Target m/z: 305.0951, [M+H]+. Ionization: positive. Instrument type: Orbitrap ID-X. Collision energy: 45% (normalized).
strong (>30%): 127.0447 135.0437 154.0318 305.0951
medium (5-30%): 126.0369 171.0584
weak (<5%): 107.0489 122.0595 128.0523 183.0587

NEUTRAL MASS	304.0882
PRECURSOR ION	C15H17N2O3S+
FORMULA	C15H16N2O3S
RDBE	9
SMILES	Cc1nc(C)c(CC(=O)NCc2ccc3c(c2)OCO3)s1
